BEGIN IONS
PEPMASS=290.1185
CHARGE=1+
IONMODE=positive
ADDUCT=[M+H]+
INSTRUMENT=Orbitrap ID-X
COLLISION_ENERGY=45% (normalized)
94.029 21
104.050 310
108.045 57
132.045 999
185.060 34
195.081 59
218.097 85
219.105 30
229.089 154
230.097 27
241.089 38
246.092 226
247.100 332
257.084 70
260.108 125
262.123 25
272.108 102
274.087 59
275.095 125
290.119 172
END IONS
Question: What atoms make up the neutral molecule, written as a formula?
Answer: C19H15NO2
Question: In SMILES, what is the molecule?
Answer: COc1ccc2cc(C(=O)C=Cc3cccnc3)ccc2c1
